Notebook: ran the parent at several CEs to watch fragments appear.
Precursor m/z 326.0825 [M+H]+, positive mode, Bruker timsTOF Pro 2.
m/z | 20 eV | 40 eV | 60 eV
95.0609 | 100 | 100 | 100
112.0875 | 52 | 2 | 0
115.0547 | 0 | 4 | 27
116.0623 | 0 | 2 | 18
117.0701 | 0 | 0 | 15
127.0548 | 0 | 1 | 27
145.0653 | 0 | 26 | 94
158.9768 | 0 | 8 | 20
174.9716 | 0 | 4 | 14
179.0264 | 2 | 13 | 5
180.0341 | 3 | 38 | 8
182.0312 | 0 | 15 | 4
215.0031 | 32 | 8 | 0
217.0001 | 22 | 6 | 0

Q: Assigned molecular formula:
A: C15H17Cl2N3O
Q: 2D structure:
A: Cn1cnc(CNC2CCCOc3c2ccc(Cl)c3Cl)c1
